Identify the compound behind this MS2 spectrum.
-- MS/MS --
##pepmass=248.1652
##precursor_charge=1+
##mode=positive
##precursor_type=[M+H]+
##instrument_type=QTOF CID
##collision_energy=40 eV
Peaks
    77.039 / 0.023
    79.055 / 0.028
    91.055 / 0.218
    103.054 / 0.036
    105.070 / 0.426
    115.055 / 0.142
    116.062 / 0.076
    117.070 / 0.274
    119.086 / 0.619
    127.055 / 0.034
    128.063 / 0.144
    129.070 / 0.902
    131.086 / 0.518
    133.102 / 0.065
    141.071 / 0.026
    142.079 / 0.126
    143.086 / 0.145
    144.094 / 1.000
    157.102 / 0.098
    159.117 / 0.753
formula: C15H21NO2
smiles: Cc1cccc(C2CCCN2CCC(=O)O)c1C
